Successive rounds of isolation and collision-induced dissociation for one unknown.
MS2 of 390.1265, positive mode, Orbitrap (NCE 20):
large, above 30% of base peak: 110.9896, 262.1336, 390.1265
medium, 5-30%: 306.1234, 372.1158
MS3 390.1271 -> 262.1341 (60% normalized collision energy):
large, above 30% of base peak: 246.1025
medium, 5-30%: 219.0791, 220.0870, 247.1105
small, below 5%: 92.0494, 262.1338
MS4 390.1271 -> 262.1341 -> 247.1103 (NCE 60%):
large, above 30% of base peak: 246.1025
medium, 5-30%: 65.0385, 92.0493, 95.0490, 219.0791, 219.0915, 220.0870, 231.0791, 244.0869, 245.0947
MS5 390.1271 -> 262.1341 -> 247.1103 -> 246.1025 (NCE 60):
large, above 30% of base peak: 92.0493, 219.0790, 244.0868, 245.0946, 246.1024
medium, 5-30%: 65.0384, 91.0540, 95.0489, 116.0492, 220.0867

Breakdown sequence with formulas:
C22H20N3O2S+ -(C5H4O2S)-> C17H16N3+ -(CH3)-> C16H13N3+ -(H)-> C16H12N3+
1. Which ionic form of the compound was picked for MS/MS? [M+H]+
2. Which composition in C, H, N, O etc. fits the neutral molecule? C22H19N3O2S
3. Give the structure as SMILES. c1cccc2[nH]c(=O)c(-c3cc(C(C)C)ccc3NC(=O)c3cccs3)nc12
